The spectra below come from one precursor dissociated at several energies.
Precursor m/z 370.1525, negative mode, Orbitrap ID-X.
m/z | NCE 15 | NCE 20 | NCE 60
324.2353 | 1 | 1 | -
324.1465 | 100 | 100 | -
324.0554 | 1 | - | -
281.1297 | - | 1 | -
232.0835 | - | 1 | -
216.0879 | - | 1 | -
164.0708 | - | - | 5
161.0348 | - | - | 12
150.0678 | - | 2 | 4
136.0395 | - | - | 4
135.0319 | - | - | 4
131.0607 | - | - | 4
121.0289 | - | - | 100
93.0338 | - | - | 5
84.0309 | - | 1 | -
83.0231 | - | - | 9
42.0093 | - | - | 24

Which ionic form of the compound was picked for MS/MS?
[M+HCOO]-
MS2 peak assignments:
324.1465 C17H18N5O2-
Elemental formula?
C17H19N5O2
Predicted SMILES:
CCOc1cccc(CNc2nn[nH]n2)c1OCc1ccccc1
